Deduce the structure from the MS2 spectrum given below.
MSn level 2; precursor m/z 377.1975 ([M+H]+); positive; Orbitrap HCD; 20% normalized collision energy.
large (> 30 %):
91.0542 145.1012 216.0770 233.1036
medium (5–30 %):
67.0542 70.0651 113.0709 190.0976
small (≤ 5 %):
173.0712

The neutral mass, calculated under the [M+H]+ assumption, is 377.1975 - 1.0073 = 376.1902 Da.
Even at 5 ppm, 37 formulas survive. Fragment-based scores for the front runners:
C22H24N4O2 +0.8 ppm, 100%
C19H25FN4O3 -2.2 ppm, 100%
C12H25FN10OS -4.1 ppm, 100%
Tie-break: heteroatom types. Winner C22H24N4O2 (+0.8 ppm, RDBE 13); runner-up C19H25FN4O3 needs more element kinds.
Formulas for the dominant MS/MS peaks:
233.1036 C11H13N4O2+, loss of C11H12
216.0770 C11H10N3O2+, loss of C11H15N
190.0976 C10H12N3O+, loss of C12H13NO
145.1012 C11H13+, loss of C11H12N4O2
113.0709 C5H9N2O+, loss of C17H16N2O
91.0542 C7H7+, loss of C15H18N4O2; benzyl/tropylium
70.0651 C4H8N+, loss of C18H17N3O2; pyrrolinium (proline/pyrrolidine immonium)
67.0542 C5H7+, loss of C17H18N4O2
Annotation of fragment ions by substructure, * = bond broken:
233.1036 *NC(=O)N1CCC(Oc2ccc(C#N)cn2)C1
216.0770 *C(=O)N1CCC(Oc2ccc(C#N)cn2)C1
190.0976 *N1CCC(Oc2ccc(C#N)cn2)C1
145.1012 *C(c1ccccc1)C1CCC1
All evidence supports C22H24N4O2 with the connectivity N#Cc1ccc(OC2CCN(C(=O)NC(c3ccccc3)C3CCC3)C2)nc1.
